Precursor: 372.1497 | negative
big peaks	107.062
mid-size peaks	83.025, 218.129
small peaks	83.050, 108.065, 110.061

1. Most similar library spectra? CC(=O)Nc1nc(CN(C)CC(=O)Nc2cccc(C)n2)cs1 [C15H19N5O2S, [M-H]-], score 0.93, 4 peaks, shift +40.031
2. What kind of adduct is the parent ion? [M-H]-
3. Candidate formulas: C18H23N5O2S (-0.7 ppm), C14H24F4N3O2P (+7.4 ppm), C13H29ClFN5S2 (+8.8 ppm), C13H29ClN3O5P (+9.8 ppm); 74 CHNOPSFCl formulas within 10 ppm
4. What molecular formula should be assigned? C18H23N5O2S
5. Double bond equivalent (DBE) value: 10
6. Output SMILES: CC(=O)Nc1nc(CN2CCCC(C(=O)Nc3cccc(C)n3)C2)cs1
7. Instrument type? Bruker timsTOF Pro 2
8. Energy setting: 60 eV
9. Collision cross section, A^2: 194.5
